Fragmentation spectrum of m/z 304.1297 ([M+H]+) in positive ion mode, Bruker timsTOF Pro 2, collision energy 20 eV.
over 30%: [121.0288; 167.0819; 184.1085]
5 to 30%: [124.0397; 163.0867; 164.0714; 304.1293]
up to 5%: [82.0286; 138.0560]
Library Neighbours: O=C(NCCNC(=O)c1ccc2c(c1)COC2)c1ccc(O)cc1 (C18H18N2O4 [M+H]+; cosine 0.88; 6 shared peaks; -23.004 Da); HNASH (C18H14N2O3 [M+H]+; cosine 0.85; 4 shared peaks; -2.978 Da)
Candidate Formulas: C7H19ClFN7O3 (+0.8 ppm), C15H17N3O4 (+1.7 ppm), C12H18FN3O5 (-2.1 ppm), C15H18ClN5 (-8.7 ppm); 37 CHNOPSFCl formulas within 10 ppm
Formula: C15H17N3O4
Fragments: 184.1085 C8H14N3O2+, 167.0819 C8H11N2O2+, 121.0288 C7H5O2+
Groups: amide, phenol, benzene ring
Smiles: Cc1noc(C)c1C(=O)NCCNC(=O)c1ccccc1O
